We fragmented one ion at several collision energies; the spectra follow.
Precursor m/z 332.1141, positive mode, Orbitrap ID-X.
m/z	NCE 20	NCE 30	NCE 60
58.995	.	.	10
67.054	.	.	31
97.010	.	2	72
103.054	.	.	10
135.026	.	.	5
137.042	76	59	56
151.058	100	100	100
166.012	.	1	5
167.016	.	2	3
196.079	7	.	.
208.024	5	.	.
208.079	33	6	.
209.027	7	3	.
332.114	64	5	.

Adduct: [M+H-H2O]+
Fragments: 208.079 C11H14NOS+; 151.058 C9H11S+; 137.042 C8H9S+; 97.010 C5H5S+; 67.054 C5H7+
Formula: C18H23NO2S2
Smiles: N(CC(C)(O)Cc1ccsc1)C(=O)C1(c2cccs2)CCCC1
